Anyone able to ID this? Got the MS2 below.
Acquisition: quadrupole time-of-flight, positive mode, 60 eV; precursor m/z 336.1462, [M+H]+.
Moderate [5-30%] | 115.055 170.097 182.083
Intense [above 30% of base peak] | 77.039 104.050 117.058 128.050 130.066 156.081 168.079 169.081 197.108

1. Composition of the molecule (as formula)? C18H17N5O2
2. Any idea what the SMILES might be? O=C(NCc1nn(-c2ccccc2)c2c1CCC2)c1ccc(=O)[nH]n1
